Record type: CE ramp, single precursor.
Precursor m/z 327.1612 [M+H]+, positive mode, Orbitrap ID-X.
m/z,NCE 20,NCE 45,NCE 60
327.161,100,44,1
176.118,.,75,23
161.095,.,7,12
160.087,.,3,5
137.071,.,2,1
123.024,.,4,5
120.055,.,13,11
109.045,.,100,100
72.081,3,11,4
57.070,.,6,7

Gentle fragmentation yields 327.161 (C18H20FN4O+) as the main ion, while stronger fragmentation makes 109.045 (C7H6F+) the main ion.
fragments: 176.118 C10H14N3+, 161.095 C9H11N3+, 120.055 C6H6N3+, 109.045 C7H6F+
formula: C18H19FN4O
smiles: CC(C)(C)c1cn2nc(C(=O)NCc3ccccc3F)ccc2n1
